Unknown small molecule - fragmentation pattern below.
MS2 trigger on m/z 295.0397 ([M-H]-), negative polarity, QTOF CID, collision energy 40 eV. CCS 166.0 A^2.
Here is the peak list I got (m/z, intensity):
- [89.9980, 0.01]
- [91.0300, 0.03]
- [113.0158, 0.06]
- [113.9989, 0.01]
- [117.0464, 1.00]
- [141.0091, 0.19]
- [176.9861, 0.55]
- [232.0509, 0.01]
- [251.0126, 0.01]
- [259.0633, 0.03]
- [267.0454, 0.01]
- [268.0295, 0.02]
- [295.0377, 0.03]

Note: [M-H]- assumed; M = 295.0397 + 1.0073 = 296.0470 Da.
Candidates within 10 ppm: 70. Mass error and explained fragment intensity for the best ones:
C12H12N2O5S +1.0 ppm, 99%
C15H9ClN4O +1.6 ppm, 100%
C12H10ClFN4O2 -2.2 ppm, 100%
C14H9N4O2P +2.2 ppm, 99%
C14H14Cl2N2O -4.5 ppm, 99%
Coverage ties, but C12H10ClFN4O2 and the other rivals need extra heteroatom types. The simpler C15H9ClN4O is right (+1.6 ppm; RDBE 13).
Annotated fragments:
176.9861 C8H2ClN2O-, loss of C7H6N2
141.0091 C8HN2O-, loss of C7H7ClN2
117.0464 C7H5N2-, loss of C8H3ClN2O
113.0158 C6H6Cl-, loss of C9H2N4O
Cleavage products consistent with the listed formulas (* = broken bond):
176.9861 *C(=O)Nc1ccc(Cl)c(C#N)c1
141.0091 *C(=O)Nc1ccc(*)c(C#N)c1
117.0464 *c1ccc2nccn2c1
113.0158 *c1ccc(Cl)c(*)c1
The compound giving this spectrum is N-(4-chloro-3-cyanophenyl)imidazo[1,2-a]pyridine-6-carboxamide, C15H9ClN4O, SMILES N#Cc1cc(NC(=O)c2ccc3nccn3c2)ccc1Cl.
